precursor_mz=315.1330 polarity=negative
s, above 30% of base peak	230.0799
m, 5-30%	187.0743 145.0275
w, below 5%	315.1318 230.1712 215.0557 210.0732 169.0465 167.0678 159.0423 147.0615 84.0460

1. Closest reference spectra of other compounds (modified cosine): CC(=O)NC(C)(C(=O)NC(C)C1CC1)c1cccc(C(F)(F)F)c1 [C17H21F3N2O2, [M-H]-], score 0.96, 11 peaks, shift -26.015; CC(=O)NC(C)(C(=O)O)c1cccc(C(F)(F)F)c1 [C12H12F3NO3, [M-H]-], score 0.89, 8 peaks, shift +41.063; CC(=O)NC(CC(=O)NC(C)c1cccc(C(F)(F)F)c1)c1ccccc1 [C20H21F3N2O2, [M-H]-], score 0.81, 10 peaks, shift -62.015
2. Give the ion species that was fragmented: [M-H]-
3. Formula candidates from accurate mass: C8H19F3N8S (-0.9 ppm), C17H23ClF2O (-0.9 ppm), C15H19F3N2O2 (+1.3 ppm); 42 CHNOPSFCl formulas within 10 ppm
4. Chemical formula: C15H19F3N2O2
5. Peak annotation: 230.0799 C11H11F3NO-, 145.0275 C7H4F3-
6. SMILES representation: CCCNC(=O)C(C)(NC(C)=O)c1cccc(C(F)(F)F)c1
7. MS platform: Bruker timsTOF Pro 2
8. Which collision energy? stepped 20/40/60 eV
9. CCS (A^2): 171.4
